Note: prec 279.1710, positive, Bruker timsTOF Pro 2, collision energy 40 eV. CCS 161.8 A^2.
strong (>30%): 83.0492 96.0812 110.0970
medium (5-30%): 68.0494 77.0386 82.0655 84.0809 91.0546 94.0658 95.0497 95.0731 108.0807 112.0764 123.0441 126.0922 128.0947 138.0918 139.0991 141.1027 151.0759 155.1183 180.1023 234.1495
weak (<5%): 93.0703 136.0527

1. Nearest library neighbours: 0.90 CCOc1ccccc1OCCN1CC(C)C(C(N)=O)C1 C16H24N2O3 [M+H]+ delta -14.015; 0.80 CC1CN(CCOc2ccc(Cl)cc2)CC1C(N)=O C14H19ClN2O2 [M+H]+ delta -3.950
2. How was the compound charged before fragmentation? [M+H]+
3. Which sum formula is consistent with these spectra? C15H22N2O3
4. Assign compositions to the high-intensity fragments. 155.1183 C8H15N2O+; 138.0918 C8H12NO+; 110.0970 C7H12N+; 96.0812 C6H10N+; 83.0492 C5H7O+
5. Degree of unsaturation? 6
6. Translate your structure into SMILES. COc1ccccc1OCCN1CC(C)C(C(N)=O)C1
